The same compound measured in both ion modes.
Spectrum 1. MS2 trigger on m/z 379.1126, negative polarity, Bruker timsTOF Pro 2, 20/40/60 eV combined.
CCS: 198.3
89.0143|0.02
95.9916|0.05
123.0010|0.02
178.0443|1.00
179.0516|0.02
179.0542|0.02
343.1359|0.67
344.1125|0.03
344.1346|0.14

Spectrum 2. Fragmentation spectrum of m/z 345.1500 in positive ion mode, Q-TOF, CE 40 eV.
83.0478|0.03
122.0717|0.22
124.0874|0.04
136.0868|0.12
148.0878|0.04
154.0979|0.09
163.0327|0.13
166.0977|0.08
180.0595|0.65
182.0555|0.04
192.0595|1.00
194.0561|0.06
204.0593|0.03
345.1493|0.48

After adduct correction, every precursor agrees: 344.1432 from 379.1126 as [M+Cl]-; 344.1427 from 345.1500 as [M+H]+.
Q: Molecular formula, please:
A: C16H20N6OS
Q: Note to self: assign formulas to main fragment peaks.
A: from the [M+Cl]- precursor, 343.1359 C16H19N6OS-, 178.0443 C8H8N3S-
Q: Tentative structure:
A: CCc1nc(NCc2nnc(C3CCOCC3)[nH]2)c2ccsc2n1
